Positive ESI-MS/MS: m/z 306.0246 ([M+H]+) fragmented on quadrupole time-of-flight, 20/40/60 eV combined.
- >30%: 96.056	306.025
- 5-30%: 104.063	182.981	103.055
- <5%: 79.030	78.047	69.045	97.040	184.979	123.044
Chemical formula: C13H12BrN3O. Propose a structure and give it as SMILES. CC(C(=O)Nc1cnccn1)c1ccc(Br)cc1.
